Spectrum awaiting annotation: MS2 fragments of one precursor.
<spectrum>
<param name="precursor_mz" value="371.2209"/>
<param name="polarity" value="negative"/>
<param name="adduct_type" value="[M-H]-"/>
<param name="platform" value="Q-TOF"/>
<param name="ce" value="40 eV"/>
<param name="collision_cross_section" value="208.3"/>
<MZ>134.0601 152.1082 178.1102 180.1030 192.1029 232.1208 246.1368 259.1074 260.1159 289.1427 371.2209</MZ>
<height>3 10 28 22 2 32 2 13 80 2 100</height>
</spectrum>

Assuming [M-H]-, subtracting the adduct gives 371.2209 + 1.0073 = 372.2282 Da for the neutral.
Formula: C19H28N6O2, +2.2 ppm, RDBE 9 (one of 43 candidates at 10 ppm).
Product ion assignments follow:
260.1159 C12H14N5O2-, loss of C7H13N
259.1074 C12H13N5O2-, loss of C7H14N
232.1208 C11H14N5O-, loss of C8H13NO
180.1030 C10H14NO2-, loss of C9H13N5
178.1102 C8H12N5-, loss of C11H15NO2
Fragment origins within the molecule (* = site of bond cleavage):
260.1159 *C(=O)CC(*)C(=O)Nc1cnc(N2CCNCC2)nc1
259.1074 *C(=O)CC(*)C(=O)Nc1cnc(N2CCNCC2)nc1
178.1102 *Nc1cnc(N2CCNCC2)nc1
Solution: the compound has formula C19H28N6O2 and SMILES O=C(Nc1cnc(N2CCNCC2)nc1)C1CC(=O)N(C2CCCCC2)C1.
